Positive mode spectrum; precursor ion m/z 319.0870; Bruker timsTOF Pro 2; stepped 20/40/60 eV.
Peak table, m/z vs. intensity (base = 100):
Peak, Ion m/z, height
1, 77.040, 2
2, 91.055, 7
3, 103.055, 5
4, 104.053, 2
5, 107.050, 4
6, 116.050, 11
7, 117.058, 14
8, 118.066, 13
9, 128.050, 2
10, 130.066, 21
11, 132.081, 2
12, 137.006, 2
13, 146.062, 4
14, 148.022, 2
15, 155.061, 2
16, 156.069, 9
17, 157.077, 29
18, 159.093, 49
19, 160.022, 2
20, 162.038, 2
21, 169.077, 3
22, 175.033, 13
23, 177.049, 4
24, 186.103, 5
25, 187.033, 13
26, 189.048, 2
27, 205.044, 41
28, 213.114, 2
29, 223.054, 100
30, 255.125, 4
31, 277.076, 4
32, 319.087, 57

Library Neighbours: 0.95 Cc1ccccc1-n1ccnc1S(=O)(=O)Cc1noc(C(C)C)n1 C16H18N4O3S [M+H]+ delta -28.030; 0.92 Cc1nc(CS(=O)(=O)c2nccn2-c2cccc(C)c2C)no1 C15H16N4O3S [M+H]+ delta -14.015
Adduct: [M+H]+
Formula: C14H14N4O3S
Precursor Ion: C14H15N4O3S+
Fragments: 223.054 C10H11N2O2S+; 205.044 C10H9N2OS+; 159.093 C10H11N2+
Smiles: Cc1nc(CS(=O)(=O)c2nccn2-c2ccccc2C)no1
